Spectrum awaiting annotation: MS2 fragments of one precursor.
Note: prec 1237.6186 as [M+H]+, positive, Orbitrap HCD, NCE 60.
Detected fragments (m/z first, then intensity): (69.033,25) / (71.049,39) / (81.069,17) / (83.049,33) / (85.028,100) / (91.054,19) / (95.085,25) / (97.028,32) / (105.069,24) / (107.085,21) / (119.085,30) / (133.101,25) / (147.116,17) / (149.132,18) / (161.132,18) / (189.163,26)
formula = C59H96O27
groups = ester, alcohol, glycoside
smiles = CC1OC(OCC2OC(OCC3OC(OC(=O)C45CCC(C)(C)CC4C4=CCC6C7(C)CCC(OC8OCC(O)C(O)C8OC8OC(CO)C(O)C(O)C8O)C(C)(CO)C7CCC6(C)C4(C)CC5)C(O)C(O)C3O)C(O)C(O)C2O)C(O)C(O)C1O
name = Cauloside F
main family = Ranunculaceae
